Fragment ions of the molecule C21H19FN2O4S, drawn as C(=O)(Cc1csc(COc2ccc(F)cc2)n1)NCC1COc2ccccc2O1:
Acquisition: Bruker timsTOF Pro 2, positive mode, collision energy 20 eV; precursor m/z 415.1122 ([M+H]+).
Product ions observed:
large (> 30 %):
304.0876 / 415.1127
medium (5–30 %):
275.0848 / 303.0798
small (≤ 5 %):
166.0866 / 222.0382 / 250.0335 / 285.0689 / 397.1025
